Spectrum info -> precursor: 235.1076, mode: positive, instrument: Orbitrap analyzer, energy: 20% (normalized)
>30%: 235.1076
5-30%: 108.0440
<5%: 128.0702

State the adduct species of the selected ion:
[M+H]+
Identify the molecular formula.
C12H14N2O3
Give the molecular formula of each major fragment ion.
128.0702 C6H10NO2+; 108.0440 C6H6NO+
Molecular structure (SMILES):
O=C(O)C1CCN(C(=O)c2cccnc2)CC1
